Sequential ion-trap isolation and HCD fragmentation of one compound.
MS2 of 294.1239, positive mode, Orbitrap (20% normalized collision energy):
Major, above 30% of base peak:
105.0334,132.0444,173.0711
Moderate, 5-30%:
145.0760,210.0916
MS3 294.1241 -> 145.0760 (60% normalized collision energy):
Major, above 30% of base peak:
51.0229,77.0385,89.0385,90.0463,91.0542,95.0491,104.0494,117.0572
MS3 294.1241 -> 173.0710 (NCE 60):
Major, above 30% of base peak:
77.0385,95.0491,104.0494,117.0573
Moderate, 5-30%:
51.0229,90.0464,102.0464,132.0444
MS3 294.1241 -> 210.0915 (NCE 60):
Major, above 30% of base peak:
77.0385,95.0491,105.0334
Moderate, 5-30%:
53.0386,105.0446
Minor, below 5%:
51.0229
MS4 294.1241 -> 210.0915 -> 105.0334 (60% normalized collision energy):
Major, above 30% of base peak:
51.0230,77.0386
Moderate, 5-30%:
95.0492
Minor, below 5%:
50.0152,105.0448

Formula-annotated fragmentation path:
C17H16N3O2+ -(C8H7NO2)-> C9H9N2+
C17H16N3O2+ -(C7H7NO)-> C10H9N2O+
C17H16N3O2+ -(C3H4N2O)-> C14H12NO+ -(C7H7N)-> C7H5O+
1. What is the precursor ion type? [M+H]+
2. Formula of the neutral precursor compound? C17H15N3O2
3. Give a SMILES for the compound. Cc1noc(C(NC(=O)c2ccccc2)c2ccccc2)n1
